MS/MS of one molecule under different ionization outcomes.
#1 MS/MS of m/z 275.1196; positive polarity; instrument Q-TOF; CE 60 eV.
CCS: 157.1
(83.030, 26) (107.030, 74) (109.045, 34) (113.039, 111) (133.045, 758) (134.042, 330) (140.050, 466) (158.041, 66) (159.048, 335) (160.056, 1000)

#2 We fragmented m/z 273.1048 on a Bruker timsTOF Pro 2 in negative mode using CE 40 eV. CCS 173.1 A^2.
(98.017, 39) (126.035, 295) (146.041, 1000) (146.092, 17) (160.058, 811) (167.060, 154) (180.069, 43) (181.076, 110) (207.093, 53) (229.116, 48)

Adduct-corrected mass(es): 274.1123 from 275.1196 as [M+H]+, 274.1121 from 273.1048 as [M-H]-.
Which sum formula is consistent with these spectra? C15H15FN2O2. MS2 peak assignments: from the [M+H]+ precursor, 160.056 C10H7FN+; 159.048 C10H6FN+; 158.041 C10H5FN+; 140.050 C10H6N+; 113.039 C9H5+. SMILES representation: O=C(O)C1CCN(Cc2cc(F)cc3cccnc23)C1.
